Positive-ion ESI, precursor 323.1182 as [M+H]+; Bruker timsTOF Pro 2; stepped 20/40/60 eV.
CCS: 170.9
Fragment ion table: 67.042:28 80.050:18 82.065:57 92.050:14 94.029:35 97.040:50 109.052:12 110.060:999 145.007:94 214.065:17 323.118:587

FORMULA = C14H18N4O3S
RDBE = 8
SMILES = Cc1ccc(OC2CCN(S(=O)(=O)c3ccnn3C)C2)cn1
NAME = 2-methyl-5-({1-[(1-methyl-1H-pyrazol-5-yl)sulfonyl]pyrrolidin-3-yl}oxy)pyridine
